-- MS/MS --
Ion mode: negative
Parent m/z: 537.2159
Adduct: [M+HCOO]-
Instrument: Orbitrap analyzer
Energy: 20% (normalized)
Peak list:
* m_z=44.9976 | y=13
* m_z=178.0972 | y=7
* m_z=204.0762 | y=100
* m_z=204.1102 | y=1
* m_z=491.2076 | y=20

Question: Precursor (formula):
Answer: C28H30FN4O6-
Question: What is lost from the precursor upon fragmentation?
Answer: CH2O2 (formic acid from the adduct) to 491.2076
Question: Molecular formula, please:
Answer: C27H29FN4O4
Question: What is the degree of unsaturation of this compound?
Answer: 15
Question: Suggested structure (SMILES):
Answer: COc1cc2c(cc1OC)C(c1ccc(F)cc1)N(C(=O)NC(C)C(=O)NCc1ccccn1)CC2
